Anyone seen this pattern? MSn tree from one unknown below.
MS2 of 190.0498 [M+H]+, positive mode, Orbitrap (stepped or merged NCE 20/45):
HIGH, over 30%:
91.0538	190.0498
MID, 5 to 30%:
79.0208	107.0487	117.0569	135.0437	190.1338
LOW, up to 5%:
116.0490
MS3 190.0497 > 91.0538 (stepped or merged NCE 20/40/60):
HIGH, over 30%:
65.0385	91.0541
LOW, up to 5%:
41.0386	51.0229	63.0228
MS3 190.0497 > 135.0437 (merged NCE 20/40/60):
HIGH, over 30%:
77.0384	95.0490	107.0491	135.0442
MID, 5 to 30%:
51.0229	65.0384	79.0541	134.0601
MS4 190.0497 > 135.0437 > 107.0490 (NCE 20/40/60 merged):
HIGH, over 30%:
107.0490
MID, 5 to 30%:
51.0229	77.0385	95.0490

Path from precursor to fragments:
C10H8NO3+ -(C2HNO)-> C8H7O2+ -(CO)-> C7H7O+
1. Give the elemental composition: C10H7NO3
2. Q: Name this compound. 4-(1,3-Oxazol-5-yl)benzoic Acid
3. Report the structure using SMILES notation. O=C(O)c1ccc(-c2cnco2)cc1
